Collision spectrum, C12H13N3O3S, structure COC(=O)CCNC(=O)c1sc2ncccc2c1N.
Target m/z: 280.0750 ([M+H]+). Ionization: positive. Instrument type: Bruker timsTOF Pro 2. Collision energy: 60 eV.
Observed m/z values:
                      m/z    Relative intensity [%]
                   78.034                        11
                  103.029                         5
                  105.045                       100
                  106.995                         3
                  122.006                        19
                  124.022                         3
                  134.006                         4
                  147.002                        13
                  149.017                        43
                  177.012                         4
